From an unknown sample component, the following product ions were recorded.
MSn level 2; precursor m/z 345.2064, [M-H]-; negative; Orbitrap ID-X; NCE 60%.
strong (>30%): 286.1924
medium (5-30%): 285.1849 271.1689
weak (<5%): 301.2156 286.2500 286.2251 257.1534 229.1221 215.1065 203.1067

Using [M-H]-, the arithmetic 345.2064 + 1.0073 gives 346.2137 Da for M.
Candidates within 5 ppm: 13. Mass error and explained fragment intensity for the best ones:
C16H31ClN4O2 +0.4 ppm, 94%
C15H31N4O3P +0.9 ppm, 95%
C11H28F2N6O4 -1.0 ppm, 98%
C21H30O4 -2.1 ppm, 98%
C14H27FN6O3 +2.3 ppm, 94%
Fragment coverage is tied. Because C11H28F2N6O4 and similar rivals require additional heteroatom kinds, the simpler C21H30O4 is chosen (-2.1 ppm; RDBE 7).
Explaining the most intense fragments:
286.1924 C19H26O2-, loss of C2H3O2
285.1849 C19H25O2-, loss of C2H4O2
271.1689 C18H23O2-, loss of C3H6O2
Biosynthetic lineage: Terpenoids > Diterpenoids
Has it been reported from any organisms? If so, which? Salvia officinalis, Salvia rosmarinus, Salvia tomentosa, among others
Identified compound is 12-O-Methylcarnosic acid; C21H30O4; COc1c(C(C)C)cc2c(c1O)C1(C(=O)O)CCCC(C)(C)C1CC2
